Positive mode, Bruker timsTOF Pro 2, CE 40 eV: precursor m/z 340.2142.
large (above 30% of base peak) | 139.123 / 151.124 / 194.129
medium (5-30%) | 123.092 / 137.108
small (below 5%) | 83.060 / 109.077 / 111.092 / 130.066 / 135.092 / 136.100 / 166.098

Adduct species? [M+H]+. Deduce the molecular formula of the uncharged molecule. C19H25N5O. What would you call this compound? 1-[1-(4-cyanophenyl)ethyl]-3-[(3,5-diethyl-1-methyl-1H-pyrazol-4-yl)methyl]urea. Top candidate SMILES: CCc1nn(C)c(CC)c1CNC(=O)NC(C)c1ccc(C#N)cc1.
